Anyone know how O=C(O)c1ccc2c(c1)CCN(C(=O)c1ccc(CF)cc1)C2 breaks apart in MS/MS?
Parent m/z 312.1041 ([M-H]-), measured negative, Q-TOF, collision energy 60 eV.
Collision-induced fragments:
mz:89.0395 int:9, mz:105.0723 int:2, mz:109.0461 int:9, mz:116.0484 int:3, mz:128.0498 int:55, mz:129.0580 int:11, mz:130.0660 int:100, mz:146.0612 int:4, mz:178.0648 int:2
